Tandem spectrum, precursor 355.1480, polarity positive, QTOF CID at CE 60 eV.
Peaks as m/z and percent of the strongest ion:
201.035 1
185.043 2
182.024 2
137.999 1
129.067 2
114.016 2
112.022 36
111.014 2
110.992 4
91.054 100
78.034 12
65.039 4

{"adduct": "[M+H-H2O]+", "neutral_mass": "372.1508", "precursor_ion": "C20H23N2O2S+", "fragments": "112.022 C5H6NS+; 91.054 C7H7+; 78.034 C5H4N+", "diagnostic_ions": "91.054 = benzyl/tropylium", "formula": "C20H24N2O3S", "rdbe": "10", "groups": "amide, alcohol, benzene ring, thiophene", "smiles": "CC(=O)NCc1ccc(C(=O)N(Cc2ccccc2)CC2(CO)CC2)s1"}
